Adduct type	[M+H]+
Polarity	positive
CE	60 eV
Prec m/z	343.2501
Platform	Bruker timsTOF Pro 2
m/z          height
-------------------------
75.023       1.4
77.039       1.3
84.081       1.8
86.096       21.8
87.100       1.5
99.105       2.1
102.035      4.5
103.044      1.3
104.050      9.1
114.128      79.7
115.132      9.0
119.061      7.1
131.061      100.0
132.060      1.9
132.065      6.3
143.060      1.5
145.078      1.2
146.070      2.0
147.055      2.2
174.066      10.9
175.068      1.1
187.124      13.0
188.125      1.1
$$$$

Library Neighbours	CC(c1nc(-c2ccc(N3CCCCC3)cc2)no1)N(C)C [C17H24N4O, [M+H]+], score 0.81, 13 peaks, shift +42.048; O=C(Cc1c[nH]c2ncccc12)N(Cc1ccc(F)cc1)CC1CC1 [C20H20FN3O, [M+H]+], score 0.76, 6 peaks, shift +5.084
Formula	C20H30N4O
Precursor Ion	C20H31N4O+
Fragments	174.066 C9H8N3O+; 119.061 C7H7N2+; 114.128 C7H16N+; 104.050 C7H6N+; 86.096 C5H12N+
Smiles	CCN(CC)C(CC)c1nc(-c2ccc(N3CCCCC3)cc2)no1
Name	diethyl(1-{3-[4-(piperidin-1-yl)phenyl]-1,2,4-oxadiazol-5-yl}propyl)amine
